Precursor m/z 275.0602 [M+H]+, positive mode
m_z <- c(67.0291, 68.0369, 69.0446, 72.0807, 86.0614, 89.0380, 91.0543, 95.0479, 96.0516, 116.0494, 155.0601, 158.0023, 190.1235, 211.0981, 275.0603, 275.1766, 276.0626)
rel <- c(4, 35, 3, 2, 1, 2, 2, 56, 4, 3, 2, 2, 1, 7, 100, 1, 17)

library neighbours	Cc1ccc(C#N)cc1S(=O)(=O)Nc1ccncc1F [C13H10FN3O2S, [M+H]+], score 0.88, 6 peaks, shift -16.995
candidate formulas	C8H13ClF2N2O4 (-1.0 ppm), C7H13F3N4S2 (-1.6 ppm), C12H10N4O2S (+1.7 ppm), C7H5F3N8O (-3.3 ppm), C14H11ClN2O2 (+7.4 ppm); 43 CHNOPSFCl formulas within 10 ppm
formula	C12H10N4O2S
rdbe	10
smiles	c1cc(S(=O)(=O)Nc2cnccn2)c(C)cc1C#N
name	4-cyano-2-methyl-N-(pyrazin-2-yl)benzene-1-sulfonamide
instrument	Bruker timsTOF Pro 2
collision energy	20/40/60 eV combined
ccs	167.7
